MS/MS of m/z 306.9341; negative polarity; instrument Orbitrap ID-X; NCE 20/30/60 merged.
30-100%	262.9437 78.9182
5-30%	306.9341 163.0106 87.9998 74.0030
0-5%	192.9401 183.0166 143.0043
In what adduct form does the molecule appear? [M-H]-. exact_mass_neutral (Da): 307.9408. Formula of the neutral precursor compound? C9H4BrF3N2O2. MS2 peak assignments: 262.9437 C8H3BrF3N2-; 163.0106 C8HF2N2-; 78.9182 Br-. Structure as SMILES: C(=O)(O)c1cn2cc(Br)cc(C(F)(F)F)c2n1.
